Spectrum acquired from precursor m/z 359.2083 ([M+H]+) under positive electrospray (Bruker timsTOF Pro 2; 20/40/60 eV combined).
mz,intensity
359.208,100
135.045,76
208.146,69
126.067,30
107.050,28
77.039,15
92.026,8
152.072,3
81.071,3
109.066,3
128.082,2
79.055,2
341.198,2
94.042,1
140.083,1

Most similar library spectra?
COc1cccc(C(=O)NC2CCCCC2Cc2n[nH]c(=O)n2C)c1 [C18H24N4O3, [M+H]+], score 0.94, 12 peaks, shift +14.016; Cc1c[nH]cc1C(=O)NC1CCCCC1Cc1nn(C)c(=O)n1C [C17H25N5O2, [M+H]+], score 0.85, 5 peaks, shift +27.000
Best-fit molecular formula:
C19H26N4O3
Which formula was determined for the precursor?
C19H27N4O3+
Canonical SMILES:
COc1cccc(C(=O)NC2CCCCC2Cc2nn(C)c(=O)n2C)c1
Compound:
N-[(1R,2R)-2-[(1,4-dimethyl-5-oxo-4,5-dihydro-1H-1,2,4-triazol-3-yl)methyl]cyclohexyl]-3-methoxybenzamide
